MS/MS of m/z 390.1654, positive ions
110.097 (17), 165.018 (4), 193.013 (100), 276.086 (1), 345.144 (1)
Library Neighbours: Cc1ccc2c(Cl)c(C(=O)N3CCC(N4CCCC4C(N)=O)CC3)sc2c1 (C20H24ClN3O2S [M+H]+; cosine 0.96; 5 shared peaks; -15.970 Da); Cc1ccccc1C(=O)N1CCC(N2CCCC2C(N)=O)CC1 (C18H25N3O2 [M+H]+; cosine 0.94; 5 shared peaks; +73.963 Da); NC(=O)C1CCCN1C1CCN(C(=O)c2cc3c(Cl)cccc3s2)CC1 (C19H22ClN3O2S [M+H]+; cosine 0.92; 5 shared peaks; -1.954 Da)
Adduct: [M+H]+
Formula: C20H24FN3O2S
Fragments: 193.013 C10H6FOS+, 165.018 C9H6FS+, 110.097 C7H12N+
Groups: amide; tertiary amine; benzene ring; piperidine; pyrrolidine; thiophene; aryl fluoride
Smiles: Cc1c(C(=O)N2CCC(N3CCCC3C(N)=O)CC2)sc2cccc(F)c12
Instrument: Bruker timsTOF Pro 2
Collision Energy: 40 eV
Ccs: 197.7
